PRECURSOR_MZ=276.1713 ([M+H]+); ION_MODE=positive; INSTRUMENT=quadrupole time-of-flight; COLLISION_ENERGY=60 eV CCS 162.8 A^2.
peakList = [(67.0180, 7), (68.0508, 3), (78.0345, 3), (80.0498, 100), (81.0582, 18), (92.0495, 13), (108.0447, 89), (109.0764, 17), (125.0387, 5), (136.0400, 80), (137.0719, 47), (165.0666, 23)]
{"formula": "C15H21N3O2", "smiles": "C=CC1CCN(C(=O)c2c(C)c(C)nn(C)c2=O)CC1", "name": "4-(4-ethenylpiperidine-1-carbonyl)-2,5,6-trimethyl-2,3-dihydropyridazin-3-one"}
